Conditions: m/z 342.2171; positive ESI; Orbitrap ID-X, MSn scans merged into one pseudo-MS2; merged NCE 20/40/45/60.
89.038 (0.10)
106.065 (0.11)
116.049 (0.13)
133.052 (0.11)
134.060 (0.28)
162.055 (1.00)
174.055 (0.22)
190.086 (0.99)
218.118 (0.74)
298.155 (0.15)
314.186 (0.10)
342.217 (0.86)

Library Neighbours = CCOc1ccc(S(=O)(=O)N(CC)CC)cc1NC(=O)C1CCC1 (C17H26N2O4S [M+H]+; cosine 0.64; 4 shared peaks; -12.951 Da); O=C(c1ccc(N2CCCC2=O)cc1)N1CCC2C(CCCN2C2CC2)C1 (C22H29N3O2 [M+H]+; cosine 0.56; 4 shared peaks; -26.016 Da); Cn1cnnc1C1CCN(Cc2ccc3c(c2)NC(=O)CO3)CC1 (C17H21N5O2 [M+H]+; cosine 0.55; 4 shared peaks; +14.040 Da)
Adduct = [M+H]+
Candidate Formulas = C20H27N3O2 (-1.5 ppm), C15H27F4N3O (+2.3 ppm), C13H24FN9O (+3.0 ppm), C17H28FN3O3 (-4.8 ppm); 15 CHNOPSFCl formulas within 5 ppm
Formula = C20H27N3O2
Fragments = 314.186 C18H24N3O2+, 298.155 C17H20N3O2+, 218.118 C13H16NO2+, 190.086 C11H12NO2+, 106.065 C7H8N+
Rdbe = 9
Groups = tertiary amine; benzene ring; pyridine; pyrrolidine
Smiles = CCOc1cc2nccc(N3CC4CN(C)CC4C3)c2cc1OCC
